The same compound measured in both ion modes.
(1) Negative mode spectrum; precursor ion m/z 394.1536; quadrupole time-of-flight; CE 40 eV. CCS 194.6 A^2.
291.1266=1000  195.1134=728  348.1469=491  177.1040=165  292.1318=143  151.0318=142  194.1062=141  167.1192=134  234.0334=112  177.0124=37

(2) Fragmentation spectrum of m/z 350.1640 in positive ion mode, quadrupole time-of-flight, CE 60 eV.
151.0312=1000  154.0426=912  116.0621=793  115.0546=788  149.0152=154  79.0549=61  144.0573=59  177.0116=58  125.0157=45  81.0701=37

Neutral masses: 349.1554 from 394.1536 as [M+HCOO]-; 349.1567 from 350.1640 as [M+H]+.
What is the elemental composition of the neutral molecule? C18H24ClN3O2
Peak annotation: from the [M+HCOO]- precursor, 348.1469 C18H23ClN3O2-; 291.1266 C16H20ClN2O-; 195.1134 C10H15N2O2-; 177.1040 C10H13N2O-; 151.0318 C9H8Cl-
Structure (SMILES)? CN1C(=O)CC(C(=O)NC2CCCC2CN)C1c1cccc(Cl)c1
